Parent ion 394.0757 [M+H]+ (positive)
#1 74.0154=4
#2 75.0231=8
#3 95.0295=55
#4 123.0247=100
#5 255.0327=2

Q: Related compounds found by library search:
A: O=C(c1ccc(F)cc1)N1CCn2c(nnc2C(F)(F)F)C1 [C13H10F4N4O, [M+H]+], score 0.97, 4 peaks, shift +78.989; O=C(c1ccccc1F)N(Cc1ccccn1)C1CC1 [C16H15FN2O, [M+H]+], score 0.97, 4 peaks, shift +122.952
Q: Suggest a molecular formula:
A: C21H13ClFN3O2
Q: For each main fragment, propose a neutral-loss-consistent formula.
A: 123.0247 C7H4FO+, 95.0295 C6H4F+, 75.0231 C6H3+
Q: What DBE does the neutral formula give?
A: 16
Q: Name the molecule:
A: N-[4-chloro-2-(3-hydroxyquinoxalin-2-yl)phenyl]-4-fluorobenzamide
Q: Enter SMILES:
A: O=C(Nc1ccc(Cl)cc1-c1nc2ccccc2nc1O)c1ccc(F)cc1
Q: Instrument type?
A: Bruker timsTOF Pro 2
Q: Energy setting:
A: 60 eV
Q: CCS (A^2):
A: 188.1
